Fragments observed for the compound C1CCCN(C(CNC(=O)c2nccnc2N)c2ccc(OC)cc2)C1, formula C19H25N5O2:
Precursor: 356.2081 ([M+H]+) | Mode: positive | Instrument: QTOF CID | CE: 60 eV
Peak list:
# Mass  RelativeIntensity  label
121.065  999  C8H9O+
94.040  903  C4H4N3+
77.039  81  C6H5+
91.055  77  C7H7+
86.097  72  C5H12N+
133.065  67  C9H9O+
150.092  49  C9H12NO+
134.061  43  C8H8NO+
67.030  36
78.047  35  C6H6+
118.041  33  C6H4N3+
118.066  32  C8H8N+
Collision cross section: 186.0
